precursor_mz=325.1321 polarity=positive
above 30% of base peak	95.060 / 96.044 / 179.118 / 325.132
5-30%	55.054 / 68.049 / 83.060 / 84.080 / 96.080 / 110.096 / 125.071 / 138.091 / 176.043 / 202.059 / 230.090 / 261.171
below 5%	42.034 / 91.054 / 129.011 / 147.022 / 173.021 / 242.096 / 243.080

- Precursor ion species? [M+H]+
- Determine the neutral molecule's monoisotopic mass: 324.1256
- Candidate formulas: C9H21ClN8OS (+0.2 ppm), C15H13FN8 (+0.3 ppm), C17H16F4N2 (-0.4 ppm), C14H20N4O3S (-2.4 ppm); 21 CHNOPSFCl formulas within 5 ppm
- What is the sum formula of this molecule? C14H20N4O3S
- Substructure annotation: sulfone; tertiary amine; piperidine; imidazole
- Compound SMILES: N1(Cc2cc(C)no2)CCC(S(=O)(=O)c2nccn2C)CC1
- Instrument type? Orbitrap ID-X
- Collision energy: NCE 20/30/60 merged
